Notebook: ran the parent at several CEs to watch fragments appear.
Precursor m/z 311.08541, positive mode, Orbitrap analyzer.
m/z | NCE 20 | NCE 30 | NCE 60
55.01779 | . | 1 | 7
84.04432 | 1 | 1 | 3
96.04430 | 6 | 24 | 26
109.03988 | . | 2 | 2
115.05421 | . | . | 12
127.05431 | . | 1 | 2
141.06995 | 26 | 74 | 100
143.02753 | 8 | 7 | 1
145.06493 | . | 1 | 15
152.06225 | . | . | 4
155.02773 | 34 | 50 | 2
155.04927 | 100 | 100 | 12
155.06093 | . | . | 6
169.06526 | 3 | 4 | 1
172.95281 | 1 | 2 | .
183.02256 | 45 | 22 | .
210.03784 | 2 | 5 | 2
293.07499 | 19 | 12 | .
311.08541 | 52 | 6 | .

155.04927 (C11H7O+) rules the low-energy spectrum, and 141.06995 (C11H9+) rules the high-energy one.
Which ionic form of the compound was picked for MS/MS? [M+H]+. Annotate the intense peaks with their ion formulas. 293.07499 C17H13N2OS+, 183.02256 C7H7N2O2S+, 155.04927 C11H7O+, 155.02773 C6H7N2OS+, 141.06995 C11H9+. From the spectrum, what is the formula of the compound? C17H14N2O2S. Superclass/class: Benzenoids / Naphthalenes. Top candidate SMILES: Cc1cc(=O)nc(SCC(=O)c2cccc3ccccc23)[nH]1.
